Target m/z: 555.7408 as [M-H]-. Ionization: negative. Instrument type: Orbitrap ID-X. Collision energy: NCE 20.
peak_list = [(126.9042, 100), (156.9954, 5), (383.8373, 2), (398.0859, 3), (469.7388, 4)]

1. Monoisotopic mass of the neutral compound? 556.7482
2. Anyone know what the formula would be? C9H6I3NO3
3. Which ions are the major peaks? 469.7388 C6H3I3N-
4. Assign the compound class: Benzoic acids and derivatives
5. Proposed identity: Acetrizoic acid
6. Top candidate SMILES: CC(=O)Nc1c(I)cc(I)c(C(=O)O)c1I
